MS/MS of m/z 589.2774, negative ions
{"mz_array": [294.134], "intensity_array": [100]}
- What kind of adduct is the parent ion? [2M-H]-
- Formula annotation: C15H21NO5
- MS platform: Bruker timsTOF Pro 2
- Energy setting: 20 eV
- Collision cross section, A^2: 237.5
